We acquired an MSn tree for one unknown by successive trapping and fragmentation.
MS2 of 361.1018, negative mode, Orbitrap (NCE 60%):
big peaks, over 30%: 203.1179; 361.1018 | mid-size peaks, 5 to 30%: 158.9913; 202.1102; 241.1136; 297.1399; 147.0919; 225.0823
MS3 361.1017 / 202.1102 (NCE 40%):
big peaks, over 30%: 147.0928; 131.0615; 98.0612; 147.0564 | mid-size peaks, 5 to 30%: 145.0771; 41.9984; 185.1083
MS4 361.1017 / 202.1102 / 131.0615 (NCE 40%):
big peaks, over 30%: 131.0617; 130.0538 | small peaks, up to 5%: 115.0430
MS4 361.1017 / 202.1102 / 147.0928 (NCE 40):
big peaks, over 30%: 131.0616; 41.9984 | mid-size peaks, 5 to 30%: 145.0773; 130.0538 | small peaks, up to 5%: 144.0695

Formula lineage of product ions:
C18H18FN2O3S-, minus C6H4FO2S gives C12H14N2O-, minus C4H7O gives C8H7N2-
C18H18FN2O3S-, minus C6H4FO2S gives C12H14N2O-, minus C3H3O gives C9H11N2-
Question: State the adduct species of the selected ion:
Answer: [M-H]-
Question: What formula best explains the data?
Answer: C18H19FN2O3S
Question: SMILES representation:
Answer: N1(c2cc(NS(=O)(=O)c3ccc(F)cc3)ccc2C)CCCCC1=O
